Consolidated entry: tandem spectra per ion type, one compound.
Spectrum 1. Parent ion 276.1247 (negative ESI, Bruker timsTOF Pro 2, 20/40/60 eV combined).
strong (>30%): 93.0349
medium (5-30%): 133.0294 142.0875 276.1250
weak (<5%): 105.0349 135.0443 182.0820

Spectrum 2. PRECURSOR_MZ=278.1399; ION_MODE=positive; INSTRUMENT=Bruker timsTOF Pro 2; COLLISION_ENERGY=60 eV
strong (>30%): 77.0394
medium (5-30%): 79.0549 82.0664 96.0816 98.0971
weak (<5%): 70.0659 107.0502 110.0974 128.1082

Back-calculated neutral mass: 277.1320 from 276.1247 as [M-H]-, 277.1326 from 278.1399 as [M+H]+.
Q: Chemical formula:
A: C15H19NO4
Q: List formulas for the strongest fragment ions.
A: from the [M+H]+ precursor, 98.0971 C6H12N+, 96.0816 C6H10N+, 82.0664 C5H8N+, 79.0549 C6H7+, 77.0394 C6H5+
Q: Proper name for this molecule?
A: 3-methyl-1-(2-phenoxyacetyl)piperidine-2-carboxylic acid
Q: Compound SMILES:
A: CC1CCCN(C(=O)COc2ccccc2)C1C(=O)O
